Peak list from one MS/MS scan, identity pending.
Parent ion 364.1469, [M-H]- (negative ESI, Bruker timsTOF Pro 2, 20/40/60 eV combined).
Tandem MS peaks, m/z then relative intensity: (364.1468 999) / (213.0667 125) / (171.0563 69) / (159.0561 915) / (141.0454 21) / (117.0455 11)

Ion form [M-H]-; neutral M computed as 364.1469 + 1.0073 = 365.1542.
10 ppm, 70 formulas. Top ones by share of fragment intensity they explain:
C21H20FN3O2 +0.6 ppm, 100%
C14H20FN9S -1.3 ppm, 100%
C18H21F2N3O3 -2.5 ppm, 100%
C16H21ClFN7 +2.9 ppm, 100%
C13H19N9O4 -5.0 ppm, 100%
Coverage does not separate C21H20FN3O2 from C13H19N9O4; the formula is C21H20FN3O2 (+0.6 ppm, RDBE 13).
Interpreting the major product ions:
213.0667 C12H9N2O2-, loss of C9H10FN
171.0563 C10H7N2O-, loss of C11H12FNO
159.0561 C9H7N2O-, loss of C12H12FNO
Taken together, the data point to 2-[4-(6-fluoro-1,2,3,4-tetrahydroisoquinolin-2-yl)-4-oxobutyl]-3,4-dihydroquinazolin-4-one (C21H20FN3O2; O=C(CCCc1nc2ccccc2c(=O)[nH]1)N1CCc2cc(F)ccc2C1).
